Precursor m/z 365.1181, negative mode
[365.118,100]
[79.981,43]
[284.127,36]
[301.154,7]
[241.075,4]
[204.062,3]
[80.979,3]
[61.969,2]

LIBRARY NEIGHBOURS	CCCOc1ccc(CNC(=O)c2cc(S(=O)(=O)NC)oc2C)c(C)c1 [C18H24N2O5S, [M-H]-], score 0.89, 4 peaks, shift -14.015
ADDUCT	[M-H]-
NEUTRAL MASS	366.1249
CANDIDATE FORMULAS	C17H22N2O5S (+1.2 ppm), C14H21ClF2N4O3 (-4.5 ppm), C15H19ClF4N4 (+5.3 ppm), C21H22N2S2 (+8.0 ppm); 113 CHNOPSFCl formulas within 10 ppm
FORMULA	C17H22N2O5S
PRECURSOR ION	C17H21N2O5S-
RDBE	8
NAME	2-methyl-N-[(2-methyl-4-propoxyphenyl)methyl]-5-sulfamoylfuran-3-carboxamide
SMILES	CCCOc1ccc(CNC(=O)c2cc(S(N)(=O)=O)oc2C)c(C)c1
INSTRUMENT	Bruker timsTOF Pro 2
COLLISION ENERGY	20/40/60 eV combined
CCS	205.7
